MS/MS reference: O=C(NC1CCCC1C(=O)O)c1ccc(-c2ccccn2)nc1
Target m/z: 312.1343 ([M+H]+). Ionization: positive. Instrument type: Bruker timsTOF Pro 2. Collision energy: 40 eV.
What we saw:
226.0618|1.00
183.0559|0.62 C11H7N2O+
155.0608|0.33 C10H7N2+
200.0823|0.31 C11H10N3O+
182.0716|0.16 C11H8N3+
201.0717|0.15
312.1342|0.12 C17H18N3O3+
157.0753|0.08 C10H9N2+
185.0707|0.06 C11H9N2O+
95.0493|0.04 C6H7O+
294.1238|0.03 C17H16N3O2+
266.1283|0.02 C16H16N3O+
CCS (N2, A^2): 176.3
